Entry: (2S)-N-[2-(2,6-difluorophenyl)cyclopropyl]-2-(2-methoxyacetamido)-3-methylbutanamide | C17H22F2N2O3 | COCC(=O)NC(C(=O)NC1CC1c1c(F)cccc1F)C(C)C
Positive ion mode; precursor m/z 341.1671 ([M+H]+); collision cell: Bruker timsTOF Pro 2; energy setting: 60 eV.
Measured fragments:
<pre>
72.082=4 (C4H10N+)
82.065=4 (C5H8N+)
84.082=55 (C5H10N+)
86.097=13 (C5H12N+)
116.108=5 (C6H14NO+)
127.036=100 (C7H5F2+)
131.049=4
133.045=73
135.047=2
144.103=3 (C7H14NO2+)
151.035=13 (C9H5F2+)
153.052=20 (C9H7F2+)
155.054=2 (C8H7F2N+)
</pre>
CCS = 253.1
